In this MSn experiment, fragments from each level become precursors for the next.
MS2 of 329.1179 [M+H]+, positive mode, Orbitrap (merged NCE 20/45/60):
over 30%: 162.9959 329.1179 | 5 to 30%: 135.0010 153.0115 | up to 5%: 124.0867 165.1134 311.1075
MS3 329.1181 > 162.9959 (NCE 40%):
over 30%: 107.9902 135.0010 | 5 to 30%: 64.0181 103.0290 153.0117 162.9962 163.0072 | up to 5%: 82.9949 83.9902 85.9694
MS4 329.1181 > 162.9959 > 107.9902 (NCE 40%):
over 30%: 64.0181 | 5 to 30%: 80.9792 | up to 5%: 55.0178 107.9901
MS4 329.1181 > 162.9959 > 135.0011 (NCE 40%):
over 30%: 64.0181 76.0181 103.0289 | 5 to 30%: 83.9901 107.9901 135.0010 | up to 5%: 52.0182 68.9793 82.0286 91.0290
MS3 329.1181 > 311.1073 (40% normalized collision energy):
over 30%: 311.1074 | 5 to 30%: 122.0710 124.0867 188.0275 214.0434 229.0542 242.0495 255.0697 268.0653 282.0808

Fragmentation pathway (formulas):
C15H17N6OS+ -(C8H14N4)-> C7H3N2OS+ -(C2HNO)-> C5H2NS+
C15H17N6OS+ -(C8H14N4)-> C7H3N2OS+ -(CO)-> C6H3N2S+
C15H17N6OS+ -(H2O)-> C15H15N6S+
Chemical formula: C15H16N6OS
Please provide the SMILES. n1ccn(C)c1N1CCN(C(=O)c2ccc3nsnc3c2)CC1
